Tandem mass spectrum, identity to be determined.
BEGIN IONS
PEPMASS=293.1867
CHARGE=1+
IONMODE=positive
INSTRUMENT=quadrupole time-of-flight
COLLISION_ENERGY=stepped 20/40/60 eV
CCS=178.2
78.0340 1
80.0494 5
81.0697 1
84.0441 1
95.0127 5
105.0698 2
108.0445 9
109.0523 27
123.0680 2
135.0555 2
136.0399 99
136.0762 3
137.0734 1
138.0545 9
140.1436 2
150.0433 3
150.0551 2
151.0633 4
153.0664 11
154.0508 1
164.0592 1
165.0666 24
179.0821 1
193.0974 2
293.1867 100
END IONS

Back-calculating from [M+H]+, 293.1867 - 1.0073 yields a neutral mass of 292.1794 Da.
Only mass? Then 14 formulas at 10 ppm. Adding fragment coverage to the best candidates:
C9H24N8OS +0.2 ppm, 84%
C16H24N2O3 +2.5 ppm, 95%
C11H25ClN6O +5.4 ppm, 76%
C10H25N6O2P +6.0 ppm, 26%
Formula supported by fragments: C16H24N2O3, +2.5 ppm, RDBE 6.
Main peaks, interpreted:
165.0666 C8H9N2O2+, loss of C8H16O
153.0664 C7H9N2O2+, loss of C9H16O
138.0545 C7H8NO2+, loss of C9H17NO
136.0399 C7H6NO2+, loss of C9H19NO
109.0523 C6H7NO+, loss of C10H18NO2
108.0445 C6H6NO+, loss of C10H19NO2
80.0494 C5H6N+, loss of C11H19NO3
Which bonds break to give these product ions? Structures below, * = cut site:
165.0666 *CNC(=O)c1ccc(=O)n(C)c1
153.0664 *NC(=O)c1ccc(=O)n(C)c1
138.0545 *C(=O)c1ccc(=O)n(C)c1
136.0399 *C(=O)c1ccc(=O)n(C)c1
The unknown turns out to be N-{[(2S,3R)-2-tert-butyloxolan-3-yl]methyl}-1-methyl-6-oxo-1,6-dihydropyridine-3-carboxamide; its formula is C16H24N2O3 and its SMILES is Cn1cc(C(=O)NCC2CCOC2C(C)(C)C)ccc1=O.
